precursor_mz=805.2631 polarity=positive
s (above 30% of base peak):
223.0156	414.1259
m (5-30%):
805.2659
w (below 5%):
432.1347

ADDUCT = [2M+Na]+
NEUTRAL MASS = 391.1366
FORMULA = C19H22FN3O3S
SMILES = Cc1[nH]c(C(=O)N2CC3(CCCC3)c3cccc(F)c32)c(C)c1S(N)(=O)=O
INSTRUMENT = Bruker timsTOF Pro 2
COLLISION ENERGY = 20/40/60 eV combined
CCS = 274.7
